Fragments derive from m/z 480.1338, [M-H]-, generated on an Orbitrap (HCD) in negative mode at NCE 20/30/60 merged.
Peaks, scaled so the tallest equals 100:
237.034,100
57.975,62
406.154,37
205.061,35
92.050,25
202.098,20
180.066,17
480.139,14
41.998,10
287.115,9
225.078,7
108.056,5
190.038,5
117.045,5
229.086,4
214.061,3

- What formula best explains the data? C23H23N5O5S
- Candidate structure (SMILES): COc1ccc(-c2nnc(SCC(=O)Nc3c(C)n(C)n(-c4ccccc4)c3=O)o2)cc1OC
